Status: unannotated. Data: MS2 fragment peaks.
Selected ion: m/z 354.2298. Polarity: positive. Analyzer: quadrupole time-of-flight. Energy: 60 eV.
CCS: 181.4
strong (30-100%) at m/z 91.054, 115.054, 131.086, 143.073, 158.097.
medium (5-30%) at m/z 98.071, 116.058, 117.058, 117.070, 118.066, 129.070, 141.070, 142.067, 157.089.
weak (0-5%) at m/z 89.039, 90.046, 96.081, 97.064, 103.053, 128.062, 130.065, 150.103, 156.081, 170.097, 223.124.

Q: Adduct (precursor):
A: [M+H]+
Q: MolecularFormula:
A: C20H27N5O
Q: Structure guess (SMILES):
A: c1(C(C)(C)C#N)ccccc1CN1CCCC(O)(Cc2nncn2C)C1
